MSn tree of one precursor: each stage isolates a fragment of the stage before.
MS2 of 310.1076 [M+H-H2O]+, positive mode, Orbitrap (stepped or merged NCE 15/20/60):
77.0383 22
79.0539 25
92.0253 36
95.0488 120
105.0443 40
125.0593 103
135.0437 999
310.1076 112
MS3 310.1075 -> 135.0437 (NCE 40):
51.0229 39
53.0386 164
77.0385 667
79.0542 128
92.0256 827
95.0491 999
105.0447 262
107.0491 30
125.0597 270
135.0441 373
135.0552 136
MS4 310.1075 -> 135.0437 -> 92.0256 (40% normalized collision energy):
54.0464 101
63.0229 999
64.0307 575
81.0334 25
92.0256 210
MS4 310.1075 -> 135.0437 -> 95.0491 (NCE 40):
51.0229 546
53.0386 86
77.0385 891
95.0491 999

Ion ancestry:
C18H16NO4+ -(C10H9NO2)-> C8H7O2+ -(C2H3O)-> C6H4O+
C18H16NO4+ -(C10H9NO2)-> C8H7O2+ -(C2O)-> C6H7O+
Q: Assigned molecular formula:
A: C18H17NO5
Q: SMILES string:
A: COc1ccc(C(=O)NCC(O)(c2ccoc2)c2ccco2)cc1
